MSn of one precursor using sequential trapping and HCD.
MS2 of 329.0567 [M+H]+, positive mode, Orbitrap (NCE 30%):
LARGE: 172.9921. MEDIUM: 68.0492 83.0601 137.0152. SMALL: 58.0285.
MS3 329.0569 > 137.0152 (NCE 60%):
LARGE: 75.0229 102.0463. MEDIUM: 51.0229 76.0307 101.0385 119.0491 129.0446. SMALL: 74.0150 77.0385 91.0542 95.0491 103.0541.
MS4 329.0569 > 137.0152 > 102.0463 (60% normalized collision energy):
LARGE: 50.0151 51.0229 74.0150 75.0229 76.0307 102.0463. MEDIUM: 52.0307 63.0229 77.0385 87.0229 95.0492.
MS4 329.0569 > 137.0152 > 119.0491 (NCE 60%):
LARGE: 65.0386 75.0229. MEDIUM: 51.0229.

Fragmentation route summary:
C13H15Cl2N4O2+ -(C5H9ClN4O2)-> C8H6Cl+ -(Cl)-> C8H6+
Best-fit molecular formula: C13H14Cl2N4O2
Annotation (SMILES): CC(NC(=O)Cn1cc(CO)nn1)c1ccc(Cl)cc1Cl
